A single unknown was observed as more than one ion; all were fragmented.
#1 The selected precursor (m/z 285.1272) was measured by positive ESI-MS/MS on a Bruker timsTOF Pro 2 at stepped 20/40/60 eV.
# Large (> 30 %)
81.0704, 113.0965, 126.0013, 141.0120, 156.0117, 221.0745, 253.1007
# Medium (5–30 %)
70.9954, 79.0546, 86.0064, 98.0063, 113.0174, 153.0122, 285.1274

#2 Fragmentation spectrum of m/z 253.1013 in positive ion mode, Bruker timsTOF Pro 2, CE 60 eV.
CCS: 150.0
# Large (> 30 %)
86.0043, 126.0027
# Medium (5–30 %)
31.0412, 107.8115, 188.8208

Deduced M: 284.1199 from 285.1272 as [M+H]+, 284.1202 from 253.1013 as [M+H-CH3OH]+.
{"formula": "C13H20N2O3S", "fragments": "from the [M+H]+ precursor, 253.1007 C12H17N2O2S+, 221.0745 C11H13N2OS+, 141.0120 C5H5N2OS+, 126.0013 C5H4NOS+, 81.0704 C6H9+", "smiles": "COCc1ncsc1C(=O)NC1CCCCC1OC", "name": "N-(2-methoxycyclohexyl)-4-(methoxymethyl)-1,3-thiazole-5-carboxamide"}
